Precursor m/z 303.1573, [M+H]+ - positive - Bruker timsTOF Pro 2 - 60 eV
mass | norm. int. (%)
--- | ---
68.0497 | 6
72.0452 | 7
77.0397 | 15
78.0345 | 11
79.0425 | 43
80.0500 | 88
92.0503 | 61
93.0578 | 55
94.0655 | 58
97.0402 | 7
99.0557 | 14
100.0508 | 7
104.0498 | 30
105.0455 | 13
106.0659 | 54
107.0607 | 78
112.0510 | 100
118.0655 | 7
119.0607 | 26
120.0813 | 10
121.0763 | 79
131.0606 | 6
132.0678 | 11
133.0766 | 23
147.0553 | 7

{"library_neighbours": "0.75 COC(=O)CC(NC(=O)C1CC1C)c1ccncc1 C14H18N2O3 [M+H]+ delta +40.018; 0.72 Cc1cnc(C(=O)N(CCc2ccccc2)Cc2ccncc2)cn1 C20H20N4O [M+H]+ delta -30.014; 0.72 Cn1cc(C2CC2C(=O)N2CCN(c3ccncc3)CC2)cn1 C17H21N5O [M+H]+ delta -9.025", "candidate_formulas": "C14H18N6O2 (+3.0 ppm), C19H20F2O (+6.0 ppm), C13H22N2O6 (+7.4 ppm); 30 CHNOPSFCl formulas within 10 ppm", "formula": "C14H18N6O2", "fragments": "121.0763 C7H9N2+; 112.0510 C4H6N3O+; 107.0607 C6H7N2+; 92.0503 C6H6N+; 80.0500 C5H6N+", "groups": "amide; secondary amine; pyridine; piperazine", "smiles": "Cn1cnn(CC(=O)N2CCNCC2c2ccncc2)c1=O"}
